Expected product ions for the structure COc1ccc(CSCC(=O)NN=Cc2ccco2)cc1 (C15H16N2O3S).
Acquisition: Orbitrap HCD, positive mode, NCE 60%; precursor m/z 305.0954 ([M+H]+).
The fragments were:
78.0460 = 53, 91.0538 = 67, 95.0487 = 49, 105.0443 = 22, 121.0644 = 1000
